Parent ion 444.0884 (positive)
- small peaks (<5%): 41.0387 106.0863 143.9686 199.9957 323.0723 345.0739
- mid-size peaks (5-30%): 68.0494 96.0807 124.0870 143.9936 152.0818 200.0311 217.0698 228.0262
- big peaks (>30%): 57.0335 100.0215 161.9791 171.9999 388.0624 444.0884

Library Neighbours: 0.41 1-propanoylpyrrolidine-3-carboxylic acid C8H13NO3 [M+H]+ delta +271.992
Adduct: [M+H]+
Neutral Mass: 443.0810
Formula: C16H16F3N7OS2
Smiles: CCC(=O)N(c1nnc(Sc2nn3c(C(F)(F)F)nnc3c(C)c2C)s1)C1CC1
Instrument: Orbitrap ID-X
Collision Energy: 20% (normalized)
